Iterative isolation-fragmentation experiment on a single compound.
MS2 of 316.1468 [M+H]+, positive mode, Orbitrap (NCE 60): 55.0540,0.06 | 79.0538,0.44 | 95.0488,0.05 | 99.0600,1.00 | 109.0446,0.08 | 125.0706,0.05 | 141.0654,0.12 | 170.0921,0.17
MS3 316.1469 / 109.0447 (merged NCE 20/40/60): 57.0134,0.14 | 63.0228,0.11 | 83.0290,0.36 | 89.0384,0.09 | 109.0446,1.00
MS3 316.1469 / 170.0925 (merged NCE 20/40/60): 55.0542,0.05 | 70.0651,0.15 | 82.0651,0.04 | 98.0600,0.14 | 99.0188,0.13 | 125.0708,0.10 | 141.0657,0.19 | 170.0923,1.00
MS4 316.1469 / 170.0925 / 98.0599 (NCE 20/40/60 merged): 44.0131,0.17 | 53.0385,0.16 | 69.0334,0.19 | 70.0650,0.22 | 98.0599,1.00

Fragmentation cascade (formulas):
C14H20F2N3O3+, minus C7H14FN3O3 gives C7H6F+
C14H20F2N3O3+, minus C7H8F2O gives C7H12N3O2+, minus C2H4N2O gives C5H8NO+
What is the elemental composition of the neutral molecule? C14H19F2N3O3
Suggested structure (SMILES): N1C(=O)NC2(CCCN(C(=O)C3CCC(F)(F)CC3)C2)C1=O
